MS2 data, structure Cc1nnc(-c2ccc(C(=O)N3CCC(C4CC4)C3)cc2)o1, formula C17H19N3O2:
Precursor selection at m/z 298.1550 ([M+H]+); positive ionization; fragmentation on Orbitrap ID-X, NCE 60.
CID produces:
strong (>30%): 90.0335 [C6H4N+] 118.0284 [C7H4NO+] 146.0232 159.0549 [C9H7N2O+] 187.0499 [C10H7N2O2+]
medium (5-30%): 67.0539 [C5H7+] 81.0331 [C5H5O+] 89.0382 [C7H5+] 95.0488 [C6H7O+] 103.0538 108.0440 [C6H6NO+] 136.0389 146.0349
weak (<5%): 63.0227 [C5H3+] 130.0408 145.0393 [C8H5N2O+]
